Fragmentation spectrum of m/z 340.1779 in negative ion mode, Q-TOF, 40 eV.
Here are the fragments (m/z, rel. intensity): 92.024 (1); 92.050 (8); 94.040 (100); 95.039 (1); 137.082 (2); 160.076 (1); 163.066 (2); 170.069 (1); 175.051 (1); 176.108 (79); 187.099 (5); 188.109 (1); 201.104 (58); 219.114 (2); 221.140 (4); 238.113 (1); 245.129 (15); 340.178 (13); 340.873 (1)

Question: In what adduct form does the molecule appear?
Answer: [M-H]-
Question: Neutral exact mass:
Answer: 341.1852
Question: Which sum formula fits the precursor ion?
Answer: C18H22N5O2-
Question: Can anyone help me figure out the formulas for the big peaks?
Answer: 201.104 C12H13N2O-, 176.108 C11H14NO-, 94.040 C4H4N3-
Question: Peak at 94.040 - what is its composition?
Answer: C4H4N3-
Question: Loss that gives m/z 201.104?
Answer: C6H9N3O
Question: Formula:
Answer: C18H23N5O2
Question: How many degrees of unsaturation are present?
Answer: 10
Question: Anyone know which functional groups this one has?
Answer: amide; aniline nitrogen; benzene ring; pyrimidine
Question: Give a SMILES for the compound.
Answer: CC(C)(C)C(=O)Nc1ccccc1C(=O)NCCNc1ncccn1
Question: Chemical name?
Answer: 2-(2,2-dimethylpropanamido)-N-{2-[(pyrimidin-2-yl)amino]ethyl}benzamide
